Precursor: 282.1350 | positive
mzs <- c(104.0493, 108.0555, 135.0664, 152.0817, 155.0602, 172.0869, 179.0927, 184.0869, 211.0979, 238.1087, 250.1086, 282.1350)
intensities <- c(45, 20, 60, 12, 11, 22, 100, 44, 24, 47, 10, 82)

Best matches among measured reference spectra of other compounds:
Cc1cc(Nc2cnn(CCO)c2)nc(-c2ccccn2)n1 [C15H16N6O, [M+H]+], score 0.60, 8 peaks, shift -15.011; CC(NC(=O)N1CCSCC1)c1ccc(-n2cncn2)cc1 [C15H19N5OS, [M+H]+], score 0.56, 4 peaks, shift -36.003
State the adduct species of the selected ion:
[M+H]+
What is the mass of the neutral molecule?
281.1277
What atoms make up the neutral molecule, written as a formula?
C15H15N5O
Which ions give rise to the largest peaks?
250.1086 C14H12N5+, 238.1087 C13H12N5+, 172.0869 C10H10N3+, 155.0602 C10H7N2+, 108.0555 C5H6N3+
Deduced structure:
OCCn1cc(Nc2ccnc(-c3ccccc3)n2)cn1
Which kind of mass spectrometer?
Orbitrap ID-X
CE:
NCE 45
